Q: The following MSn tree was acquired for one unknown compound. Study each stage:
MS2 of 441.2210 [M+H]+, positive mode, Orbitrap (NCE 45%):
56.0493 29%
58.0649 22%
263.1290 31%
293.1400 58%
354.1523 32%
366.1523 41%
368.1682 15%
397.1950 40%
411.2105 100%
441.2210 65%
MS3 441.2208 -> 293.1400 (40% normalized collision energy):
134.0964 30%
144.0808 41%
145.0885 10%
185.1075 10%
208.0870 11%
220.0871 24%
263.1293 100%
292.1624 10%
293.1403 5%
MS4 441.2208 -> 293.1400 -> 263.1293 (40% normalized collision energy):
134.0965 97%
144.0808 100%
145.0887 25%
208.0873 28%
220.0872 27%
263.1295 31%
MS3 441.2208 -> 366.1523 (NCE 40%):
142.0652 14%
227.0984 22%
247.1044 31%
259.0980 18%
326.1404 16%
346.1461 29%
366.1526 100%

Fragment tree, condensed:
C23H27F2N6O+ -(C3H9NO)-> C20H18F2N5+
- So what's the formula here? C23H26F2N6O
- What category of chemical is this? Amines
- Report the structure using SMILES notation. N#Cc1ccnc(Nc2cc(C3CCN(C4COC4)CC3)cc(N3CCC(F)(F)C3)n2)c1
